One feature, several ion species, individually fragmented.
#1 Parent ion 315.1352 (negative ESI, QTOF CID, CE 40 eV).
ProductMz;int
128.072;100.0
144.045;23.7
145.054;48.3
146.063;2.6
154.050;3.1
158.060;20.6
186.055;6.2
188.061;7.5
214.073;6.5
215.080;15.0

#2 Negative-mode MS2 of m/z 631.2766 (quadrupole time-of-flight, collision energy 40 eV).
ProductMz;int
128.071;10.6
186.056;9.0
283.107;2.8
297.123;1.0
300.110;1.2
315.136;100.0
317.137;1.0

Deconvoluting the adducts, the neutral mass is 316.1425 from 315.1352 as [M-H]-, 316.1419 from 631.2766 as [2M-H]-.
Neutral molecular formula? C17H20N2O4
Peak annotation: from the [2M-H]- precursor, 315.136 C17H19N2O4-, 186.056 C11H8NO2-, 128.071 C6H10NO2-
SMILES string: COc1ccc2[nH]cc(CC(=O)NC3CC(CC(=O)O)C3)c2c1
Exam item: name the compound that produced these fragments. 2-{3-[2-(5-methoxy-1H-indol-3-yl)acetamido]cyclobutyl}acetic acid
